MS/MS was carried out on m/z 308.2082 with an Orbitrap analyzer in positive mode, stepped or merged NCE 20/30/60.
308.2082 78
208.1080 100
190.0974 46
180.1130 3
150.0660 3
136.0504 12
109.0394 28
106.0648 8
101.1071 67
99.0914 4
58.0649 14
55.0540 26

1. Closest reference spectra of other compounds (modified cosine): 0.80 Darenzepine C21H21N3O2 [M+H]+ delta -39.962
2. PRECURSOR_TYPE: [M+H]+
3. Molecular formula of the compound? C15H25N5O2
4. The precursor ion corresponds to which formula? C15H26N5O2+
5. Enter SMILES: COc1nccc(C(=O)NCC(C)(C)N2CCN(C)CC2)n1
